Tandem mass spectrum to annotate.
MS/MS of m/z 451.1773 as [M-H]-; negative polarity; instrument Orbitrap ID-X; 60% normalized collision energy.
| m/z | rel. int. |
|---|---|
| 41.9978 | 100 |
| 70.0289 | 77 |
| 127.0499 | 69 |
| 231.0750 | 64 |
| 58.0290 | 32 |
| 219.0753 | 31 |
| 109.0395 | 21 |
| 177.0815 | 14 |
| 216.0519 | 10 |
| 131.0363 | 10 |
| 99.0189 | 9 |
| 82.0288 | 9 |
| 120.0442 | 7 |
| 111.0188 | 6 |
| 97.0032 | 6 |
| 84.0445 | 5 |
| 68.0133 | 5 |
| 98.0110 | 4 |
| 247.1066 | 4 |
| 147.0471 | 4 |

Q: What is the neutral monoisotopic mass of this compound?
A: 452.1860
Q: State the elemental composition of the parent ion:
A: C24H24FN4O4-
Q: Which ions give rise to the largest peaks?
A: 127.0499 C5H7N2O2-; 109.0395 C5H5N2O-; 70.0289 C3H4NO-; 58.0290 C2H4NO-; 41.9978 CNO-
Q: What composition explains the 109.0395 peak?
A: C5H5N2O-
Q: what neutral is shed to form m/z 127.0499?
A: C19H17FN2O2
Q: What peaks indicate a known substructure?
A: 41.9978 = cyanate
Q: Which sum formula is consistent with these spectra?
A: C24H25FN4O4
Q: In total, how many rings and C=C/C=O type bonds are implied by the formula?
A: 14
Q: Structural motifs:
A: amide; imide; methoxy; urea; benzene ring; indole; aryl fluoride
Q: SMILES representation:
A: COc1ccccc1CN1C(=O)NC(CCC(=O)NCCc2c[nH]c3ccc(F)cc23)C1=O
